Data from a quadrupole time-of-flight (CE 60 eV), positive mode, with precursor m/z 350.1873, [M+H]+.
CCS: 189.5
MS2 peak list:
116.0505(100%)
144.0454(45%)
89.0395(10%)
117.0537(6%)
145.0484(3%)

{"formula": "C21H23N3O2", "groups": "amide, methoxy, aniline nitrogen, benzene ring, indole, piperidine", "smiles": "COc1cccc(NC2CCN(C(=O)c3ccc4cc[nH]c4c3)CC2)c1"}
